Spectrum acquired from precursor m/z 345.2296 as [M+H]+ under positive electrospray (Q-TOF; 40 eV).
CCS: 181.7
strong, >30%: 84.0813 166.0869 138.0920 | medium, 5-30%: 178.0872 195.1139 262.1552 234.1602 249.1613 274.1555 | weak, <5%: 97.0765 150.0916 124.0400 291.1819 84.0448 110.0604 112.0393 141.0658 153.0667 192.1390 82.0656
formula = C19H28N4O2
groups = amide; lactam; piperidine; pyrazole
smiles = Cc1cc(C)n(C2CCCN(C(=O)C3CC(=O)N(CC4CC4)C3)C2)n1
name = 1-(cyclopropylmethyl)-4-[3-(3,5-dimethyl-1H-pyrazol-1-yl)piperidine-1-carbonyl]pyrrolidin-2-one
